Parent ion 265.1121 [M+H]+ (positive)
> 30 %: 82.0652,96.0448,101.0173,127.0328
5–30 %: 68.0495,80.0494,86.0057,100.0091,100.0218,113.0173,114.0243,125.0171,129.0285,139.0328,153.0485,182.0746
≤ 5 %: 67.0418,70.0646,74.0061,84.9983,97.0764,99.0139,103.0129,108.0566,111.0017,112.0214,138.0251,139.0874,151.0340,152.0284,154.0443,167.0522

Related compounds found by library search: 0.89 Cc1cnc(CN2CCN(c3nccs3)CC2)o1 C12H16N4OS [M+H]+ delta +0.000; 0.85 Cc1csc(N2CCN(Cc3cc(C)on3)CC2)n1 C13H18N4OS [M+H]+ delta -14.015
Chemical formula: C12H16N4OS
Which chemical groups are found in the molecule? tertiary amine, piperazine, thiazole
Name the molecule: 1-[(3-methyl-1,2-oxazol-5-yl)methyl]-4-(1,3-thiazol-2-yl)piperazine
Please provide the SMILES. n1ccsc1N1CCN(Cc2cc(C)no2)CC1
Instrument: Bruker timsTOF Pro 2
CE: 40 eV
CCS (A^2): 160.4
